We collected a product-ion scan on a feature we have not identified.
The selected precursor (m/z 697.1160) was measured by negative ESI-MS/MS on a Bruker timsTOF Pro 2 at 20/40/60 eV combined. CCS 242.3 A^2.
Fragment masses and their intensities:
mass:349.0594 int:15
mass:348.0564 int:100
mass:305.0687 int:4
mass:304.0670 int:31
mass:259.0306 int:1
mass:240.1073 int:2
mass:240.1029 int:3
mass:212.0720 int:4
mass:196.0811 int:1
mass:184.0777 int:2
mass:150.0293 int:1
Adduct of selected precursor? [2M-H]-. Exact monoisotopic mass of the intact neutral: 349.0620. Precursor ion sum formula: C32H29N2O12S2-. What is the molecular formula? C16H15NO6S. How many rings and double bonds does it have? 10. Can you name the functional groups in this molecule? carboxylic acid; aniline nitrogen; sulfonamide; benzene ring. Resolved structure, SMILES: Cc1cccc(NS(=O)(=O)c2cccc3c2OCCO3)c1C(=O)O.
